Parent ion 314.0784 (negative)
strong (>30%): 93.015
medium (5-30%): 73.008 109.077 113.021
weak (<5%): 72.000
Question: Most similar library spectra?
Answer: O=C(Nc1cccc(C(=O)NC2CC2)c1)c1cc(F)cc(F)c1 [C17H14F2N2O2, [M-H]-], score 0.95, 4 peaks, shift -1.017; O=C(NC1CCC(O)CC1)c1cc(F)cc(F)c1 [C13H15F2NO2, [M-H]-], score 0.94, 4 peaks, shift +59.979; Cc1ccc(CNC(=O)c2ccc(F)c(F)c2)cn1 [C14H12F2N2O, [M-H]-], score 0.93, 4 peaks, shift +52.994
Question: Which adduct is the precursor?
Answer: [M-H]-
Question: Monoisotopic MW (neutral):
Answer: 315.0853
Question: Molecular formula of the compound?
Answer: C13H15F2N3O2S
Question: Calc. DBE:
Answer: 7
Question: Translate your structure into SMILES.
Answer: Fc1ccc(F)cc1CNS(=O)(=O)c1cn(C(C)C)cn1
Question: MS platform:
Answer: Bruker timsTOF Pro 2
Question: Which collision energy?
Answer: 60 eV
Question: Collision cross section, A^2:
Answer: 173.5
